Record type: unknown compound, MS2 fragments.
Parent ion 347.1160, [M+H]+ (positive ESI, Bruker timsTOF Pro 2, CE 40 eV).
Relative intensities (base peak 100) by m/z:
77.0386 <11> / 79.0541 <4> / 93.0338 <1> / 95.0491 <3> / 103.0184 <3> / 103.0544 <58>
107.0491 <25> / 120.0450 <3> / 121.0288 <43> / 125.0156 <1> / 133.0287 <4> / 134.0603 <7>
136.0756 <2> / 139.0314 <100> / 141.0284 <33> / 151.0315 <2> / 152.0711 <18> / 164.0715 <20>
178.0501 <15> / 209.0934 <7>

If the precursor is [M+H]+, then M = 347.1160 - 1.0073 = 346.1087 Da.
Elemental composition C18H19ClN2O3 (+0.9 ppm, RDBE 10), picked from 89 formulas within 10 ppm.
Fragment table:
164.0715 C9H10NO2+, loss of C9H10ClNO
139.0314 C8H8Cl+, loss of C10H12N2O3
121.0288 C7H5O2+, loss of C11H15ClN2O
107.0491 C7H7O+, loss of C11H13ClN2O2
103.0544 C8H7+, loss of C10H13ClN2O3
Explained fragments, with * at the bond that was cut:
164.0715 *COc1ccc(C(=O)NC)cc1
139.0314 *C(C)c1ccccc1Cl
121.0288 *Oc1ccc(C(*)=O)cc1
107.0491 *COc1ccc(*)cc1
So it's CNC(=O)c1ccc(OCC(=O)NC(C)c2ccccc2Cl)cc1, which fits C18H19ClN2O3.
